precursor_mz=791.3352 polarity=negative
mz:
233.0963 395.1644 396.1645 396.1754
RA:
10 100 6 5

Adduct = [2M-H]-
Neutral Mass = 396.1719
Formula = C19H28N2O5S
Fragments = 395.1644 C19H27N2O5S-, 233.0963 C9H17N2O3S-
Smiles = CC(C)c1ccc(C(=O)O)cc1S(=O)(=O)N1CCN(CC2CCOC2)CC1
Instrument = Bruker timsTOF Pro 2
Collision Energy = 40 eV
Ccs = 278.6
